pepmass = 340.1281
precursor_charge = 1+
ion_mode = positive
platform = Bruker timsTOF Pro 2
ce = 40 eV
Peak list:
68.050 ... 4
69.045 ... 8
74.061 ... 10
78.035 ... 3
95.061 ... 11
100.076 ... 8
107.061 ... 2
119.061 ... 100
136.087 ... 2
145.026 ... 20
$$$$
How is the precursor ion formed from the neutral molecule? [M+H]+
Formula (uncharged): C16H16F3N3O2
From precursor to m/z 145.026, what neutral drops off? C9H13N3O2
Give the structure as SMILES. COC1CC(c2ncc[nH]2)N(C(=O)Cc2cc(F)c(F)cc2F)C1
